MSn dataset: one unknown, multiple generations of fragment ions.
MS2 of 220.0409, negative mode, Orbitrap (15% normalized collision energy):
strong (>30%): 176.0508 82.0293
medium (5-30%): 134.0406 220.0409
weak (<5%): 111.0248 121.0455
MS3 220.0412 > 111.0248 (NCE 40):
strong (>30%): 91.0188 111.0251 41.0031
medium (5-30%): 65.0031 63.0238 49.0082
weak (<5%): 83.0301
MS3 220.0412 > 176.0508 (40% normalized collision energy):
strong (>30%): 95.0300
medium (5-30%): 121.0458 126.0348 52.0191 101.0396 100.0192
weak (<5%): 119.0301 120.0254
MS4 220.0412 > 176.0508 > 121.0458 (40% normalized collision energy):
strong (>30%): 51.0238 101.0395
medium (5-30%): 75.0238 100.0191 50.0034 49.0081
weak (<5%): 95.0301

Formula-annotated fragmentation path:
C11H7FNO3- -(CO2)-> C10H7FNO- -(C2HNO)-> C8H6F-
Adduct: [M-H]-
Formula: C11H8FNO3
Smiles: Cc1onc(-c2ccc(F)cc2)c1C(=O)O
